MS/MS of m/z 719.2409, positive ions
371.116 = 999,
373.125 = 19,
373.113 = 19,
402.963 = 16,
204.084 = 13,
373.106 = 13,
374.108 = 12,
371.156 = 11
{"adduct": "[2M+Na]+", "formula": "C16H20N4O3S", "precursor_ion": "C32H40N8NaO6S2+", "rdbe": "9", "instrument": "Bruker timsTOF Pro 2", "collision_energy": "60 eV", "ccs": "245.3"}
